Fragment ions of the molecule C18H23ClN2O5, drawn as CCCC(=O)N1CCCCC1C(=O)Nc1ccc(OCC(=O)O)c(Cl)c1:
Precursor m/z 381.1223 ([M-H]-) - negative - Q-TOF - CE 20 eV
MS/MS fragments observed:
strong (>30%): 322.110 323.117 381.124
medium (5-30%): 167.986 301.156 311.082 337.134
weak (<5%): 197.130 231.114 252.067 345.148
CCS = 196.0
